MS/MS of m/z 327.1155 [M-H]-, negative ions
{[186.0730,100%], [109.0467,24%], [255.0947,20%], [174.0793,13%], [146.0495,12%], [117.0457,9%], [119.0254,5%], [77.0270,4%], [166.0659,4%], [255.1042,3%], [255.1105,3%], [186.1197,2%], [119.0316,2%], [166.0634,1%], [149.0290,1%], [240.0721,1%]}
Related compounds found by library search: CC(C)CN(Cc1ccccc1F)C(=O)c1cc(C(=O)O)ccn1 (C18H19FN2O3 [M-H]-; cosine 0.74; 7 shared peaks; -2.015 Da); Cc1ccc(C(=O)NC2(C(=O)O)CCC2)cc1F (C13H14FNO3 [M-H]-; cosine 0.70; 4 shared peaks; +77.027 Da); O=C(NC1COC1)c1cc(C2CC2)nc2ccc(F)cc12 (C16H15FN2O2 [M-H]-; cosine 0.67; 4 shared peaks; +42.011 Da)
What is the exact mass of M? 328.1223
Based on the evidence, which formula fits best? C18H17FN2O3
Which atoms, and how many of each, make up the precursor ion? C18H16FN2O3-
How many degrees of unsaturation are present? 11
What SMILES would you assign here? O=C(O)c1cc(C(=O)N(Cc2ccccc2F)C2CCC2)ccn1
Common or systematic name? 4-{cyclobutyl[(2-fluorophenyl)methyl]carbamoyl}pyridine-2-carboxylic acid
Instrument: Bruker timsTOF Pro 2
Collision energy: 40 eV
Collision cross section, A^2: 185.4
